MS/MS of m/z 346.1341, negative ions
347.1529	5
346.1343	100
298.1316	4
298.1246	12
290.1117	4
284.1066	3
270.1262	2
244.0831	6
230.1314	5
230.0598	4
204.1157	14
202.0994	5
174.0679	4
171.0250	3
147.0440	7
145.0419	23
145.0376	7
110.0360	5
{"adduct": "[M-H]-", "candidate_formulas": "C16H21N5O2S (-0.6 ppm), C17H22N3O3P (+4.3 ppm), C23H22ClN (-7.8 ppm); 63 CHNOPSFCl formulas within 10 ppm", "formula": "C16H21N5O2S", "fragments": "298.1316 C15H16N5O2-; 244.0831 C11H10N5O2-; 202.0994 C11H12N3O-; 145.0419 C8H5N2O-", "smiles": "CSC1CCCCN(C(=O)c2cnn(-c3ccc(=O)[nH]n3)c2C)C1", "instrument": "Bruker timsTOF Pro 2", "collision_energy": "40 eV", "ccs": "266.4"}
